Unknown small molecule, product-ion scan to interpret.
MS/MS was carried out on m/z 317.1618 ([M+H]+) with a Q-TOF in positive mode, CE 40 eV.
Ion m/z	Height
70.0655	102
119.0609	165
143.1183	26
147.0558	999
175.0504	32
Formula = C16H20N4O3
Groups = amide; benzene ring; pyrrolidine; imidazole
Smiles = CN(C)C(=O)C1CCCN1C(=O)Cn1c(=O)[nH]c2ccccc21
